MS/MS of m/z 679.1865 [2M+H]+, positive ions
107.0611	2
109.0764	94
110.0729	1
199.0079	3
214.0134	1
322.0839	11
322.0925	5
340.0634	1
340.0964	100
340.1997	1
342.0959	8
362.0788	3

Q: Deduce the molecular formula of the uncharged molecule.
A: C14H17N3O5S
Q: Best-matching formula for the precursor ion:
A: C28H35N6O10S2+
Q: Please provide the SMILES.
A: OC(=O)c1cc(S(=O)(=O)NCc2cc(CC)n[nH]2)ccc1OC
Q: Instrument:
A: Bruker timsTOF Pro 2
Q: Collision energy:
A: stepped 20/40/60 eV
Q: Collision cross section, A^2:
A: 243.6
